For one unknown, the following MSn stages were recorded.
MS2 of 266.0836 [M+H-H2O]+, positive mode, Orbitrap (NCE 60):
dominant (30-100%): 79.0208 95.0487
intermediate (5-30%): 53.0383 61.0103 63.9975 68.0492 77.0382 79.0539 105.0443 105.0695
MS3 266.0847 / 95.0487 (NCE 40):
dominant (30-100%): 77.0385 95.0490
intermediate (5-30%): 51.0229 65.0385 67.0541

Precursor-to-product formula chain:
C13H16NO3S+, minus C7H9NO2S gives C6H7O+
- Formula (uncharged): C13H17NO4S
- Inferred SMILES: O=C(O)CC1CCCN(S(=O)(=O)c2ccccc2)C1
- Compound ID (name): [1-(Phenylsulfonyl)piperidin-3-yl]acetic acid
